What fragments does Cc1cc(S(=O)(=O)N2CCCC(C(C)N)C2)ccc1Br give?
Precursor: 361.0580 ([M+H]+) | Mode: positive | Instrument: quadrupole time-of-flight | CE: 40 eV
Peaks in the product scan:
TALL, above 30% of base peak	168.9653; 232.9271
MEDIUM, 5-30%	196.9719; 275.9697; 344.0311
SHORT, below 5%	110.0968
CCS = 177.4
